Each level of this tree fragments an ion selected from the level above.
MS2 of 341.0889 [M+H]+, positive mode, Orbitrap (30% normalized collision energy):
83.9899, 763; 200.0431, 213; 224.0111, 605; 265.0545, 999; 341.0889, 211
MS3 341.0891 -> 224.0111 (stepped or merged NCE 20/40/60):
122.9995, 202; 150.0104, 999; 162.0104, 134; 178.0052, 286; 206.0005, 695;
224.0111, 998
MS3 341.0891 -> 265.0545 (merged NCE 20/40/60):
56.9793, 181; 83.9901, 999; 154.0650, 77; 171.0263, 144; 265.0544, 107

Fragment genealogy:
C17H17N4S2+ -(C3H8S)-> C14H9N4S+
Q: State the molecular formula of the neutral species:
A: C17H16N4S2
Q: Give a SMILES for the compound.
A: CCCSCc1nnc2sc(-c3ccc4ccccc4c3)nn12
